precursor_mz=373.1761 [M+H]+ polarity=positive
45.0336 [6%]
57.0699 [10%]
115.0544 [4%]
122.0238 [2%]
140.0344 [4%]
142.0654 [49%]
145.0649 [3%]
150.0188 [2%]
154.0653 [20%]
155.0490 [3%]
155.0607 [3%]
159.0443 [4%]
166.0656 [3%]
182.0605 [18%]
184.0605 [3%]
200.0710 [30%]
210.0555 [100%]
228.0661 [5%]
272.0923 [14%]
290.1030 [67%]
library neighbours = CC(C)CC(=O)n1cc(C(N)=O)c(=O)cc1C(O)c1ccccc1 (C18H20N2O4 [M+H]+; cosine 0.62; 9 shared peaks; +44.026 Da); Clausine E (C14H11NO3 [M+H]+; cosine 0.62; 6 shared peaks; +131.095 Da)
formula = C20H24N2O5
precursor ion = C20H25N2O5+
fragments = 210.0555 C13H8NO2+, 200.0710 C12H10NO2+, 154.0653 C11H8N+
smiles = CC(C)CC(=O)NCCn1cc(C(=O)O)c(=O)cc1C(O)c1ccccc1
instrument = Orbitrap ID-X
collision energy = 60% (normalized)
